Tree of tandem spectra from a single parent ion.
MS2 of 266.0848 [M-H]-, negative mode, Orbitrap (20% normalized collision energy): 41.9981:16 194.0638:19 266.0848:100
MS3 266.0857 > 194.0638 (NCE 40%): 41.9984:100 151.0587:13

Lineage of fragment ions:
C13H16NO3S- -(C3H4O2)-> C10H12NOS-
{"formula": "C13H17NO3S", "smiles": "O=C(O)CCNC(=O)c1cc2c(s1)CCCCC2"}
